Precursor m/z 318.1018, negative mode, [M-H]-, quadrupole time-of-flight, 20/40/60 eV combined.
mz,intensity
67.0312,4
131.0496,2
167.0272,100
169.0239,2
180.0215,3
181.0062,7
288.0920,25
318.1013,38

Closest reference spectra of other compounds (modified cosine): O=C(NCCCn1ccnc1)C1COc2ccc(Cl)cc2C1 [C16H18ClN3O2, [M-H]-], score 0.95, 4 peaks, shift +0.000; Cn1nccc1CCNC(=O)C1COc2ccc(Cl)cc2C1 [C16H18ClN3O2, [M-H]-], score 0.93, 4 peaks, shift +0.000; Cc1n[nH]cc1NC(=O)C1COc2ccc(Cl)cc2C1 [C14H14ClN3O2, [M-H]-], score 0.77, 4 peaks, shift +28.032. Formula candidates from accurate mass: C16H18ClN3O2 (+1.0 ppm), C11H19Cl2N7 (+3.7 ppm), C12H14ClN9 (+9.4 ppm); 55 CHNOPSFCl formulas within 10 ppm. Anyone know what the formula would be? C16H18ClN3O2. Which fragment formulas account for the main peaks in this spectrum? 288.0920 C15H15ClN3O-; 181.0062 C9H6ClO2-; 180.0215 C9H7ClNO-; 167.0272 C9H8ClO-; 67.0312 C3H3N2-. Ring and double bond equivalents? 9. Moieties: amide; benzene ring; pyrazole; aryl chloride. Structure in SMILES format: O=C(NCCCn1cccn1)C1COc2ccc(Cl)cc2C1.
